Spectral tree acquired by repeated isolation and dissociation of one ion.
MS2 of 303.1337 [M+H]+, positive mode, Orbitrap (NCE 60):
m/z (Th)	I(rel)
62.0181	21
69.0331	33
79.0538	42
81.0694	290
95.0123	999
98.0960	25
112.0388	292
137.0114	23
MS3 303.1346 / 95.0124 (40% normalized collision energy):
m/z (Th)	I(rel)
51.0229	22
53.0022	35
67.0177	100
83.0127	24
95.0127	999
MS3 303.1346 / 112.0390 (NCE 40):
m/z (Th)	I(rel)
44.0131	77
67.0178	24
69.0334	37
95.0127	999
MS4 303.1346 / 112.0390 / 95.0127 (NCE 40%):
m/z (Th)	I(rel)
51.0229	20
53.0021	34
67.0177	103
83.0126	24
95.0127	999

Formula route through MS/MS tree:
C16H19N2O4+, minus C11H16N2O2 gives C5H3O2+
C16H19N2O4+, minus C11H13NO2 gives C5H6NO2+, minus H3N gives C5H3O2+
formula	C16H18N2O4
name	N-[2-(2-furoylamino)cyclohexyl]-2-furamide
smiles	O=C(NC1CCCCC1NC(=O)c1ccco1)c1ccco1
